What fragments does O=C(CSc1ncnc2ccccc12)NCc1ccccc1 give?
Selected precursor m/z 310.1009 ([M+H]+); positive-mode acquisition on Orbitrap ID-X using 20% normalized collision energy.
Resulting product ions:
strong (>30%): 203.027 [C10H7N2OS+] 310.101 [C17H16N3OS+]
medium (5-30%): 177.048 [C9H9N2S+]
weak (<5%): 91.054 [C7H7+] 131.060 [C8H7N2+]
